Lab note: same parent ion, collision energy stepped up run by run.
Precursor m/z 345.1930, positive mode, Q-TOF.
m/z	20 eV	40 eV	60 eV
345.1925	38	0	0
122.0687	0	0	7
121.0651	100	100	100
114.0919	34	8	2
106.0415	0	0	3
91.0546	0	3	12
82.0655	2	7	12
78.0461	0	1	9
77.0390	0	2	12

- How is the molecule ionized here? [M+H]+
- Fragmentation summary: 121.0651 C8H9O+; 114.0919 C6H12NO+; 91.0546 C7H7+; 82.0655 C5H8N+; 77.0390 C6H5+
- Formula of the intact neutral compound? C18H24N4O3
- Annotated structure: COc1ccc(Cn2ccc(NC(=O)C3CC(OC)CN3C)n2)cc1
